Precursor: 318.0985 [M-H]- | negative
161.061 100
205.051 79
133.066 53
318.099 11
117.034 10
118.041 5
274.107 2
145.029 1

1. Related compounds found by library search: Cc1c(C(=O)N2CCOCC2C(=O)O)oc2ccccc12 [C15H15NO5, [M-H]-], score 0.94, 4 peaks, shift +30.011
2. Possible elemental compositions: C16H17NO6 (+0.6 ppm), C14H17ClF3N3 (-1.7 ppm), C9H22FN3O4S2 (+6.9 ppm), C11H21Cl2F2N3O (+8.8 ppm), C12H18F5NOS (+8.9 ppm); 54 CHNOPSFCl formulas within 10 ppm
3. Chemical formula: C16H17NO6
4. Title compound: 4-(7-methoxy-3-methyl-1-benzofuran-2-carbonyl)morpholine-3-carboxylic acid
5. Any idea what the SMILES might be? COc1cccc2c(C)c(C(=O)N3CCOCC3C(=O)O)oc12
6. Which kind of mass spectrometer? Bruker timsTOF Pro 2
7. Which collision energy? 20/40/60 eV combined
8. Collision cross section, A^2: 173.6
